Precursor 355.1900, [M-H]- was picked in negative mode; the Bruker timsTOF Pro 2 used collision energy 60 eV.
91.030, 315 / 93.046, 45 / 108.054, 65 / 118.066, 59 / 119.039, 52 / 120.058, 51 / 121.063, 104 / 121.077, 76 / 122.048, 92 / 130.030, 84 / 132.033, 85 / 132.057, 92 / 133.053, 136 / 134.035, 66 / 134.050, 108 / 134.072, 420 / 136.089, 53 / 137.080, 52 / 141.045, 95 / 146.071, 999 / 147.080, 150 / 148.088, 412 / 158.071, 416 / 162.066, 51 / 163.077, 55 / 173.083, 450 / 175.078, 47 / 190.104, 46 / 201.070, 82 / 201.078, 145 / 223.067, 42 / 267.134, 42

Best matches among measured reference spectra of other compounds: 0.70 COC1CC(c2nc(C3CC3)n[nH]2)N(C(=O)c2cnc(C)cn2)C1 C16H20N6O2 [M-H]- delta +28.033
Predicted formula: C18H24N6O2
Which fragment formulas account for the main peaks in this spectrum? 173.083 C9H9N4-, 158.071 C9H8N3-, 148.088 C8H10N3-, 146.071 C8H8N3-, 134.072 C7H8N3-
Which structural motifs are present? amide, methoxy, pyrrolidine
Compound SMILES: CCc1nnc(C)cc1C(=O)N1CC(OC)CC1c1nc(C2CC2)n[nH]1
What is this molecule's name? 4-[(2S,4R)-2-(3-cyclopropyl-1H-1,2,4-triazol-5-yl)-4-methoxypyrrolidine-1-carbonyl]-3-ethyl-6-methylpyridazine
